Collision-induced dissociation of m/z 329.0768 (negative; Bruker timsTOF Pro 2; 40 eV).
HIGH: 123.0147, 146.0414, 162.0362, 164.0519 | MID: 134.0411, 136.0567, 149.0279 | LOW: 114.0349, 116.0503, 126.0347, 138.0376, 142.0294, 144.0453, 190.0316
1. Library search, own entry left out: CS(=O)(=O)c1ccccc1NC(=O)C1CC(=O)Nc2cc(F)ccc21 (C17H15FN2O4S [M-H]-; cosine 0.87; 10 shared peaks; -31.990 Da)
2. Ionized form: [M-H]-
3. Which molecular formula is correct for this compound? C17H15FN2O2S
4. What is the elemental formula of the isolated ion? C17H14FN2O2S-
5. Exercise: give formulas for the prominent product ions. 164.0519 C9H7FNO-; 162.0362 C9H5FNO-; 146.0414 C9H5FN-; 134.0411 C8H5FN-; 123.0147 C6H5NS-
6. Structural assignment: CSc1ccccc1NC(=O)C1CC(=O)Nc2cc(F)ccc21
